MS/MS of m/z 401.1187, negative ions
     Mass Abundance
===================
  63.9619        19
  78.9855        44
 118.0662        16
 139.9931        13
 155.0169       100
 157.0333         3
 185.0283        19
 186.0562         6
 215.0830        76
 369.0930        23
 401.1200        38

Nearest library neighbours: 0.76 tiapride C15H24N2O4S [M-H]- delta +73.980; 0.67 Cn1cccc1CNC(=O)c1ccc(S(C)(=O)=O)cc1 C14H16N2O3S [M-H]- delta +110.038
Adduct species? [M-H]-
Monoisotopic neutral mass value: 402.1249
Composition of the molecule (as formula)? C20H22N2O5S
Exercise: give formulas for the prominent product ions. 369.0930 C19H17N2O4S-; 215.0830 C12H11N2O2-; 185.0283 C8H9O3S-; 155.0169 C7H7O2S-; 78.9855 CH3O2S-
Detected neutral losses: CH4O (methanol) to 369.0930
SMILES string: COc1ccc(S(C)(=O)=O)cc1C(=O)NC1CCN(Cc2ccccc2)C1=O
Instrument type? Orbitrap ID-X
Which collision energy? NCE 20/30/60 merged
